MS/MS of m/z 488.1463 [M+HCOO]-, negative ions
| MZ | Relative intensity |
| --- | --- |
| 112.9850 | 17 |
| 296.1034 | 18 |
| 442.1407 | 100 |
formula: C25H21N3O5
fragments: 442.1407 C25H20N3O5-; 296.1034 C16H14N3O3-
neutral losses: CH2O2 (formic acid from the adduct) to 442.1407
groups: amide, lactam, benzene ring
smiles: CC1Oc2ccc(NC(=O)c3cccc(NC(=O)C4Cc5ccccc5O4)c3)cc2NC1=O
instrument: Orbitrap ID-X
collision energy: NCE 20
